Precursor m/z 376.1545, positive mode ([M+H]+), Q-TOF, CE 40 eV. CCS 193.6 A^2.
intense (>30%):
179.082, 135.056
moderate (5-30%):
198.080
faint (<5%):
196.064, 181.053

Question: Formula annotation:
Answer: C18H22ClN5O2
Question: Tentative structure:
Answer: N1(C(=O)c2n[nH]c3c2CC(C)OC3C)CCC(c2ncc(Cl)cn2)CC1
